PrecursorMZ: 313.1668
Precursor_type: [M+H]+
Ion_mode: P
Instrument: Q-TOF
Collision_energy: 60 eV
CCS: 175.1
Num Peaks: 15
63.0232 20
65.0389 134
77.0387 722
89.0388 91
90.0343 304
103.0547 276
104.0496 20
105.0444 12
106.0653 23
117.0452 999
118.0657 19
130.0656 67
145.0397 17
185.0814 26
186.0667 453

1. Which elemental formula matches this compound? C17H20N4O2
2. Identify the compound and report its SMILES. Cc1nn(-c2ccccc2)nc1C(=O)N1CCOC2CCCC21
